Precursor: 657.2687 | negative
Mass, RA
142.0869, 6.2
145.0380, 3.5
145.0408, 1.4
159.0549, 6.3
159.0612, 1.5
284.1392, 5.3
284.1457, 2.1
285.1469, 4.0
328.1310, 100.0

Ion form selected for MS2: [2M-H]-. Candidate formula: C17H19N3O4. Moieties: carboxylic acid; amide; benzene ring; pyrimidine. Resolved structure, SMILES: O=C(Cn1cnc2ccccc2c1=O)NC1(C(=O)O)CCCCC1. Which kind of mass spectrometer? Bruker timsTOF Pro 2. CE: 40 eV. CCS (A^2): 253.1.
